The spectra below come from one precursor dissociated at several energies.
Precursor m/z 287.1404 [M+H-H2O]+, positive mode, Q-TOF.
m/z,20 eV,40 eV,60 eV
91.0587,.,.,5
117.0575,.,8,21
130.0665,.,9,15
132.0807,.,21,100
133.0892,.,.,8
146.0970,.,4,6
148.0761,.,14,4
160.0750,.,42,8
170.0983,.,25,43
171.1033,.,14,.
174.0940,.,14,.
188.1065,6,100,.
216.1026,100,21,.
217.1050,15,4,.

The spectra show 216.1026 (C13H14NO2+) as the strongest signal at low energy, with 132.0807 (C9H10N+) taking its place at high energy.
For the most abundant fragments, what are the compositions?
216.1026 C13H14NO2+, 188.1065 C12H14NO+, 170.0983 C12H12N+, 160.0750 C10H10NO+, 148.0761 C9H10NO+, 132.0807 C9H10N+, 130.0665 C9H8N+, 117.0575 C8H7N+
What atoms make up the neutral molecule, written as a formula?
C16H20N2O4
Give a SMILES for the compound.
CN(CC(=O)O)C(=O)CCCN1C(=O)CCc2ccccc21
